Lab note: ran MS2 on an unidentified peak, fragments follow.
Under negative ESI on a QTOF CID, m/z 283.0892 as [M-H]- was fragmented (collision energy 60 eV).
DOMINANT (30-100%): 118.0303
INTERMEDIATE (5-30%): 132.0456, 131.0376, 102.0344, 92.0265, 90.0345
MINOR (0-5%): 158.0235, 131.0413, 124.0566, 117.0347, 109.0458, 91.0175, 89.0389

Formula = C16H13FN2O2
Smiles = Cc1ccc(NC(=O)Cc2noc3ccccc23)cc1F
